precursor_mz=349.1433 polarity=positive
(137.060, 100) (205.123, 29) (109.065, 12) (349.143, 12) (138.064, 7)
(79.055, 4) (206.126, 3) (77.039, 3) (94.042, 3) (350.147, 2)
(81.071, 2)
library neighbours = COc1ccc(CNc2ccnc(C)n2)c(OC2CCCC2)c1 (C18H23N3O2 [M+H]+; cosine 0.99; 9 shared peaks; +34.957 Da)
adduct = [M+H]+
formula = C17H21ClN4O2
smiles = COc1ccc(CNc2ncnc(N)c2Cl)c(OC2CCCC2)c1
name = 5-chloro-N4-{[2-(cyclopentyloxy)-4-methoxyphenyl]methyl}pyrimidine-4,6-diamine
instrument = Bruker timsTOF Pro 2
collision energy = 20/40/60 eV combined
ccs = 188.1
